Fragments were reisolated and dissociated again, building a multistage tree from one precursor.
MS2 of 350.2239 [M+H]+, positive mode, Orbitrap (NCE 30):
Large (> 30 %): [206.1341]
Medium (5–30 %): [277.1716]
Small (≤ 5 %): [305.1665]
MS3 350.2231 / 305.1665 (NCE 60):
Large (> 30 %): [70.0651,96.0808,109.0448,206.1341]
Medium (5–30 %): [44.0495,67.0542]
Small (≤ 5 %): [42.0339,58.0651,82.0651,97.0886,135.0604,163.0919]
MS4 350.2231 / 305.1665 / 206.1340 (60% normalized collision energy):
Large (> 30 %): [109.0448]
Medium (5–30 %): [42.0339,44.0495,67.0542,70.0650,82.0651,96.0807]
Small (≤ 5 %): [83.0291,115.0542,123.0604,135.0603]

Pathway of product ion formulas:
C19H29FN3O2+, minus C2H7N gives C17H22FN2O2+, minus C4H5NO2 gives C13H17FN+
formula	C19H28FN3O2
smiles	CC(NC(=O)CN1CCC(Cc2cccc(F)c2)CC1)C(=O)N(C)C
